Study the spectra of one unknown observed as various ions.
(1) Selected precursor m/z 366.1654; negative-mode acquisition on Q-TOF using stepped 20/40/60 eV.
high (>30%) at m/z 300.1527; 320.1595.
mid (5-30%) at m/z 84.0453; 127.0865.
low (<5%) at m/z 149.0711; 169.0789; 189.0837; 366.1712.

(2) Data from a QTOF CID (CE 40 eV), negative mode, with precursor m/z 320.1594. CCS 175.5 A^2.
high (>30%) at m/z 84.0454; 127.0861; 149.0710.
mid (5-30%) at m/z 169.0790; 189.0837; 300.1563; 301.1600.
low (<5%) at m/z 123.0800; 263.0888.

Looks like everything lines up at 321.1672 from 366.1654 as [M+HCOO]-, 321.1667 from 320.1594 as [M-H]- neutral.
- Proposed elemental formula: C14H22F3N3O2
- Assign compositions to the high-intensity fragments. from the [M-H]- precursor, 301.1600 C14H21F2N3O2-, 149.0710 C8H9N2O-, 127.0861 C6H11N2O-, 84.0454 C4H6NO-
- Identified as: N-[2-(cyclopropylformamido)ethyl]-1-(2,2,2-trifluoroethyl)piperidine-4-carboxamide
- Top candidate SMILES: O=C(NCCNC(=O)C1CCN(CC(F)(F)F)CC1)C1CC1
